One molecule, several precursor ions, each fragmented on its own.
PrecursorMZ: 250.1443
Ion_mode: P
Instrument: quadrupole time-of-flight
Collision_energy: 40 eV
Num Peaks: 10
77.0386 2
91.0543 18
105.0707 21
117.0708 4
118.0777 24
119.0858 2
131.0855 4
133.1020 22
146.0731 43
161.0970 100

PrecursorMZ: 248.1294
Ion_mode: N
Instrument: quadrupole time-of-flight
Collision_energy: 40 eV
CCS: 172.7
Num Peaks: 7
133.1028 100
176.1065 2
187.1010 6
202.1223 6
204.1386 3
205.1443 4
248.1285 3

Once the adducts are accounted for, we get 249.1370 from 250.1443 as [M+H]+, 249.1367 from 248.1294 as [M-H]-.
- Based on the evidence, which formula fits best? C14H19NO3
- Annotated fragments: from the [M-H]- precursor, 204.1386 C13H18NO-; 202.1223 C13H16NO-; 187.1010 C12H13NO-; 133.1028 C10H13-
- Annotated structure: CC(NC(=O)c1ccc(C(C)(C)C)cc1)C(=O)O
